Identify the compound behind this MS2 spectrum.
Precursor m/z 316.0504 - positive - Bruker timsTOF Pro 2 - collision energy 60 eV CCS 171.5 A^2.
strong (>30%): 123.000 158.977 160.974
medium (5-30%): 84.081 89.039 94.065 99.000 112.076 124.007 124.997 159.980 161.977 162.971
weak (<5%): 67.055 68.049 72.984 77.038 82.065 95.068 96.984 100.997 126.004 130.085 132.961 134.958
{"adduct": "[M+H]+", "formula": "C14H15Cl2NO3", "smiles": "O=C(O)C1CCN(C(=O)Cc2ccc(Cl)c(Cl)c2)CC1"}
